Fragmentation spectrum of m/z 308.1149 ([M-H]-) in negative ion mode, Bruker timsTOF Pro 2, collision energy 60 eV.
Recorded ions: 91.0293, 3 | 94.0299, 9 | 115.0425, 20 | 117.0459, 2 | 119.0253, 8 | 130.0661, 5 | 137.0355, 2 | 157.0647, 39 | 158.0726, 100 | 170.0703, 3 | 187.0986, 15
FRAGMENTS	187.0986 C10H11N4-, 158.0726 C9H8N3-, 119.0253 C6H3N2O-, 94.0299 C5H4NO-
FORMULA	C16H15N5O2
RDBE	12
SMILES	O=C(NCCc1nc(-c2ccccc2)n[nH]1)c1ncccc1O
